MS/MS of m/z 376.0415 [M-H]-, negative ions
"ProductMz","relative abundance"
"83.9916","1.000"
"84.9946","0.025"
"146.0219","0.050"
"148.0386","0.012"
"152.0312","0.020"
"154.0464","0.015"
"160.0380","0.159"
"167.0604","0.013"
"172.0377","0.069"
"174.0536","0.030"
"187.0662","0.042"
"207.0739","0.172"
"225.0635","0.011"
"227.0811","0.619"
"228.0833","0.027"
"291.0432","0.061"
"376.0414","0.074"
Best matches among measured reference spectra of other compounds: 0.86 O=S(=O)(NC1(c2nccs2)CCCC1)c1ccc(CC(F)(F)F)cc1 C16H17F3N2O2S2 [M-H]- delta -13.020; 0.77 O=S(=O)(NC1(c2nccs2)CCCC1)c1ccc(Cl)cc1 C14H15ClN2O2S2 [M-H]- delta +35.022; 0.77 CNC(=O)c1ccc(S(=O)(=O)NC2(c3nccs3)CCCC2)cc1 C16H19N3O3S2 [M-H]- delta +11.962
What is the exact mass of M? 377.0480
Neutral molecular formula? C14H14F3N3O2S2
Formula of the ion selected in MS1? C14H13F3N3O2S2-
Assign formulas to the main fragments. 146.0219 C6H3F3N-, 83.9916 C3H2NS-
Write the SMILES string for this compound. O=S(=O)(NC1(c2nccs2)CCCC1)c1ccc(C(F)(F)F)nc1
Title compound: N-[1-(1,3-thiazol-2-yl)cyclopentyl]-6-(trifluoromethyl)pyridine-3-sulfonamide
Instrument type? Bruker timsTOF Pro 2
Collision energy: 40 eV
Collision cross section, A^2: 175.6
